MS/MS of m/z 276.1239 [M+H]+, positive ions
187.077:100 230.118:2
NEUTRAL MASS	275.1158
FORMULA	C15H17NO4
NAME	(2S)-2-[(3,4,7-trimethyl-1-benzofuran-2-yl)formamido]propanoic acid
SMILES	Cc1ccc(C)c2c(C)c(C(=O)NC(C)C(=O)O)oc12
INSTRUMENT	Bruker timsTOF Pro 2
COLLISION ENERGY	20 eV
